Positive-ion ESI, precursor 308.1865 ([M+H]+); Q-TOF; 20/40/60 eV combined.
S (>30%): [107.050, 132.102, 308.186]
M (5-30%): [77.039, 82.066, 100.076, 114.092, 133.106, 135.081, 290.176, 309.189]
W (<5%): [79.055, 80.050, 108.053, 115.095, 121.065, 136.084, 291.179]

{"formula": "C17H25NO4", "smiles": "CCOc1ccc(CCC(=O)N2CC(OC)CC2CO)cc1", "name": "3-(4-ethoxyphenyl)-1-[(2S,4S)-2-(hydroxymethyl)-4-methoxypyrrolidin-1-yl]propan-1-one"}
